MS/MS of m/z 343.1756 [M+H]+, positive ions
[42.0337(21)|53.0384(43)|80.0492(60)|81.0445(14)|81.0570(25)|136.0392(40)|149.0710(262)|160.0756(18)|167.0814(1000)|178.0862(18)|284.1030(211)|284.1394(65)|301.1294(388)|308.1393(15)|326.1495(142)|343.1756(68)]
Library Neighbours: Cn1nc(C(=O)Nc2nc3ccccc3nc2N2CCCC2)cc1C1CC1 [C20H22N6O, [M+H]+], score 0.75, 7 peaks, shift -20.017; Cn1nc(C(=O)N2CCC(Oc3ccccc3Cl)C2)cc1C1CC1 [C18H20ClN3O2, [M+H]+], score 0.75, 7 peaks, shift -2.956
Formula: C18H22N4O3
Fragments: 301.1294 C15H17N4O3+; 284.1030 C15H14N3O3+; 149.0710 C8H9N2O+
Neutral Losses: C3H6 (propene) to 301.1294
Groups: amide; benzene ring; pyrazole
Smiles: CC(C)Oc1ccc(NC(=O)c2cc(C3CC3)n(C)n2)cc1C(N)=O
Instrument: Orbitrap ID-X
Collision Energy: NCE 15/20/30/60 merged
